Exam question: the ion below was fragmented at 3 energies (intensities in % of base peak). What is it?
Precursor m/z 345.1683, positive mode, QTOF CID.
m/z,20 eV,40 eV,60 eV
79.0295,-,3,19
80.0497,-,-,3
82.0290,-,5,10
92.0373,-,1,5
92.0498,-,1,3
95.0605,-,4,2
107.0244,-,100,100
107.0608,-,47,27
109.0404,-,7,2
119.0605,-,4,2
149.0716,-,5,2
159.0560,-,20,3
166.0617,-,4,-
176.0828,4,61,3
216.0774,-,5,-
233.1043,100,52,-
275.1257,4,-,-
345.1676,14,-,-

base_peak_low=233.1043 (C11H13N4O2+); base_peak_high=107.0244 (C5H3N2O+)
1. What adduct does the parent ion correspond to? [M+H]+
2. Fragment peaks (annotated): 233.1043 C11H13N4O2+; 176.0828 C9H10N3O+; 107.0608 C6H7N2+; 107.0244 C5H3N2O+; 82.0290 C4H4NO+; 79.0295 C4H3N2+
3. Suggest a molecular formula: C16H20N6O3
4. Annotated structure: CC(C)c1nc(C2CCCN2c2c(C#N)c(=O)n(C)c(=O)n2C)no1
